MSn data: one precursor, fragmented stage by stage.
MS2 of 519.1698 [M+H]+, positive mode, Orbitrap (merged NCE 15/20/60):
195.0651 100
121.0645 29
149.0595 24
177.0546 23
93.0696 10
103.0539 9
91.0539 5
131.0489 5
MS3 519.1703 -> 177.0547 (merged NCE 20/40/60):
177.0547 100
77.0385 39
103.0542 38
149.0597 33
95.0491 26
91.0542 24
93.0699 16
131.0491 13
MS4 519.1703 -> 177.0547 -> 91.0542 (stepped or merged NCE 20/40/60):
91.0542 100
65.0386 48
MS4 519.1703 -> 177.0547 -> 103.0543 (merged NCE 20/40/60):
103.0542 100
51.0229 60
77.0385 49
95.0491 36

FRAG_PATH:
C22H31O14+ -(C12H22O11)-> C10H9O3+ -(C3H2O3)-> C7H7+
C22H31O14+ -(C12H22O11)-> C10H9O3+ -(C2H2O3)-> C8H7+
1. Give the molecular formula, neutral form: C22H30O14
2. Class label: Organic oxygen compounds > Organooxygen compounds
3. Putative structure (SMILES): C=CC1C2=CCOC(=O)C2=COC1OC1OC(COC2OC(CO)C(O)C(O)C2O)C(O)C(O)C1O
4. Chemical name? 6'-O-beta-D-Glucosylgentiopicroside
